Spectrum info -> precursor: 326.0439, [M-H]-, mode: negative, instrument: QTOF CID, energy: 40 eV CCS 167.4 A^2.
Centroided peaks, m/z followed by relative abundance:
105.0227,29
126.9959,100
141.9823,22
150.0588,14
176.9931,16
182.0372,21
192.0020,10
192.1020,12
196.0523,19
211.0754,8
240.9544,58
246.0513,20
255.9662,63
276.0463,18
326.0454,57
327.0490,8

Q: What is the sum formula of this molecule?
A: C12H16ClF2NO3S
Q: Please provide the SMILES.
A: CCC(C)(C)NS(=O)(=O)c1ccc(OC(F)F)c(Cl)c1
